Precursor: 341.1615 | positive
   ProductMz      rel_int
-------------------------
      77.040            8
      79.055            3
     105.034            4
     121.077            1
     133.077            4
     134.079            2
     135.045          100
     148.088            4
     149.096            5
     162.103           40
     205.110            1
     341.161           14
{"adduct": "[M+H]+", "formula": "C18H20N4O3", "fragments": "162.103 C9H12N3+; 148.088 C8H10N3+; 135.045 C8H7O2+; 105.034 C7H5O+; 77.040 C6H5+", "diagnostic_ions": "135.045 = methylenedioxybenzyl or methoxybenzoyl; 77.040 = phenyl", "smiles": "Cc1ncc2c(n1)CN(CC(=O)NCc1ccc3c(c1)OCO3)CC2", "instrument": "Bruker timsTOF Pro 2", "collision_energy": "stepped 20/40/60 eV", "ccs": "190.4"}
